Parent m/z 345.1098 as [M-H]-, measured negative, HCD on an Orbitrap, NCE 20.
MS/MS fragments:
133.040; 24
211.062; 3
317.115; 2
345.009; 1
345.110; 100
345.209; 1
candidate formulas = C16H24FO3PS (+0.9 ppm), C18H14N6O2 (-2.2 ppm), C13H22F4N2S2 (+3.0 ppm), C15H23O7P (-3.1 ppm), C12H19ClF4N4O (-3.7 ppm); 44 CHNOPSFCl formulas within 5 ppm
formula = C18H14N6O2
fragments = 211.062 C11H7N4O-; 133.040 C7H5N2O-
smiles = O=C(Nc1ccc(Nc2ncccn2)cc1)c1cn[nH]c1-c1ccco1
